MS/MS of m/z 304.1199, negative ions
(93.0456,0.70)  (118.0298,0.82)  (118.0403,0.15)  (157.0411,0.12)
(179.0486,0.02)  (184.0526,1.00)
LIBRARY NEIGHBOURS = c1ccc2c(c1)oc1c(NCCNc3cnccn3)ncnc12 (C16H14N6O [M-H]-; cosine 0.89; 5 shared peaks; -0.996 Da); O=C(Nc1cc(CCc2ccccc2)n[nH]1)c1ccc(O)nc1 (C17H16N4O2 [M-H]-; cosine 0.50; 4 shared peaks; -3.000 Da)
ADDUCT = [M-H]-
CANDIDATE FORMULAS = C17H15N5O (-1.6 ppm), C9H17ClFN9 (-2.5 ppm), C8H22Cl2FN7 (-8.5 ppm); 29 CHNOPSFCl formulas within 10 ppm
FORMULA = C17H15N5O
PRECURSOR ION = C17H14N5O-
FRAGMENTS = 184.0526 C10H6N3O-; 93.0456 C5H5N2-
SMILES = c1ccc(NCCNc2ncnc3c2oc2ccccc23)nc1
INSTRUMENT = Bruker timsTOF Pro 2
COLLISION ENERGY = 60 eV
CCS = 176.7
